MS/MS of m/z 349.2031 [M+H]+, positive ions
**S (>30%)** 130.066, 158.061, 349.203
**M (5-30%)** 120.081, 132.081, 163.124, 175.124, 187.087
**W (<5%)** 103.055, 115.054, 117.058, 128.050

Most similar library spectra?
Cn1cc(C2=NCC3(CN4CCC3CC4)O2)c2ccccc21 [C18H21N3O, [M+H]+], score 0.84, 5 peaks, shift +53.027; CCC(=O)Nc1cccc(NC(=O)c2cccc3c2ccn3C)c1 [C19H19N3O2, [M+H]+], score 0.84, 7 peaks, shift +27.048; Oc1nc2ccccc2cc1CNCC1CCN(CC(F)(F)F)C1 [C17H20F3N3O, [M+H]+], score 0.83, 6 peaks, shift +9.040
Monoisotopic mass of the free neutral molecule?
348.1950
Candidate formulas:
C21H24N4O (+2.3 ppm), C13H28F4N4S (-3.6 ppm), C18H30F2O2S (+6.8 ppm), C15H29ClN4O3 (+8.6 ppm), C14H29N4O4P (+9.1 ppm); 33 CHNOPSFCl formulas within 10 ppm
What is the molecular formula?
C21H24N4O
What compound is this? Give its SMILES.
c1(O)nc2ccccc2cc1CNCC1CCN(C)C1c1cccnc1
Instrument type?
Bruker timsTOF Pro 2
Which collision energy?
20/40/60 eV combined
CCS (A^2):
184.2
